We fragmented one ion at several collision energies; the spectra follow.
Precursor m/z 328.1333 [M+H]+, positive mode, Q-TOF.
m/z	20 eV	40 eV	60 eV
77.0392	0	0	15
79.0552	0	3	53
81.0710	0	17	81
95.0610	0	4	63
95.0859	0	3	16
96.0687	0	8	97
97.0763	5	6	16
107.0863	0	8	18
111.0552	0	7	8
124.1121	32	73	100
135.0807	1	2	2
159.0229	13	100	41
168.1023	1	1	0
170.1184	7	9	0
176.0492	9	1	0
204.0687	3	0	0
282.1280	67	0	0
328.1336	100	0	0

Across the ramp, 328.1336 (C14H22N3O4S+) is the base peak at the low end and 124.1121 (C8H14N+) at the high end.
- Molecular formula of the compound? C14H21N3O4S
- Putative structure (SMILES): C12CCCCC1N(S(=O)(=O)c1c(C)n[nH]c1C)C(C(=O)O)C2
- Name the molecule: 1-[(3,5-dimethyl-1H-pyrazol-4-yl)sulfonyl]-octahydro-1H-indole-2-carboxylic acid
